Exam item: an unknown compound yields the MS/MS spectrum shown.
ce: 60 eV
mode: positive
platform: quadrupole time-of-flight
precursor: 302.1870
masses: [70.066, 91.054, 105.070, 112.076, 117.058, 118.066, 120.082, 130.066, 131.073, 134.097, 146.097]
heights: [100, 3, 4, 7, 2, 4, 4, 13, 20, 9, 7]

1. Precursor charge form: [M+H]+
2. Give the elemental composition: C17H23N3O2
3. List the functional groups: amide; aniline nitrogen; benzene ring; pyrrolidine
4. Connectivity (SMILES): CC(=O)N1CCCC1C(=O)N1CCN(C)c2ccccc2C1
